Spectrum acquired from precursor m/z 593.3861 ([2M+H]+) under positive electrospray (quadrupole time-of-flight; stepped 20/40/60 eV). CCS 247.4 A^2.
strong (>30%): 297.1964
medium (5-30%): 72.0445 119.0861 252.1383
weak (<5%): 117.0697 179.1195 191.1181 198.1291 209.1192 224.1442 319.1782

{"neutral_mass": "296.1889", "formula": "C19H24N2O", "smiles": "Cc1ccc(CCNc2cc(C(=O)N(C)C)ccc2C)cc1"}
